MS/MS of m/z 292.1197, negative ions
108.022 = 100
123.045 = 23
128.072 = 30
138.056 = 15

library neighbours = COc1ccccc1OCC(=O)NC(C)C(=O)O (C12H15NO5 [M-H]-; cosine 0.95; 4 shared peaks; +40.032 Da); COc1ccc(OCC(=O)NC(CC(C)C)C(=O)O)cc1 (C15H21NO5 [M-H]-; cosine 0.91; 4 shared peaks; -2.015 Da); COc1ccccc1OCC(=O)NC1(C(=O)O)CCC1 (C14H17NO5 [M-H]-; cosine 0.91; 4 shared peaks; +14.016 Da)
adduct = [M-H]-
formula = C15H19NO5
fragments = 128.072 C6H10NO2-, 123.045 C7H7O2-, 108.022 C6H4O2-
smiles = COc1ccccc1OCC(=O)NC1(C(=O)O)CCCC1
instrument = Bruker timsTOF Pro 2
collision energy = 40 eV
ccs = 170.0
